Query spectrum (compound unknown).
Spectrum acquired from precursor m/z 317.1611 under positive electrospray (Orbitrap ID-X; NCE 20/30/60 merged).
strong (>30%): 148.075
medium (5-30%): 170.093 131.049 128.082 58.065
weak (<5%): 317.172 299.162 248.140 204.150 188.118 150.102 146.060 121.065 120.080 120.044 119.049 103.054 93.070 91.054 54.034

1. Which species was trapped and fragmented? [M+H]+
2. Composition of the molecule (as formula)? C16H20N4O3
3. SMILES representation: CC(=O)NC(C)(C)c1noc(C2NCCOc3ccccc32)n1
